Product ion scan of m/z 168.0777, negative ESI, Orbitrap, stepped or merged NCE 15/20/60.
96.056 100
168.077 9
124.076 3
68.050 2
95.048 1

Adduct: [M-H]-
Candidate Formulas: C7H11N3O2 (-0.9 ppm)
Formula: C7H11N3O2
Precursor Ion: C7H10N3O2-
Smiles: Cc1nc(C)n(CCC(=O)O)n1
